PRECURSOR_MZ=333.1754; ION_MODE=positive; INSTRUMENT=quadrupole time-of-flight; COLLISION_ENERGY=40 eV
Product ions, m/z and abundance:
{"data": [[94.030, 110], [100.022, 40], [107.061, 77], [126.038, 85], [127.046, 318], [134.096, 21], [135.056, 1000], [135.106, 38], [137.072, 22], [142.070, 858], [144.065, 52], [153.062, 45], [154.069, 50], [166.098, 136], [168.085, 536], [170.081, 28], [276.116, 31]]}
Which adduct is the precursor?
[M+H]+
Elemental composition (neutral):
C17H24N4OS
Canonical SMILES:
Cc1ncc(C(=O)N(C)C(C)c2sc(C(C)C)nc2C)c(C)n1
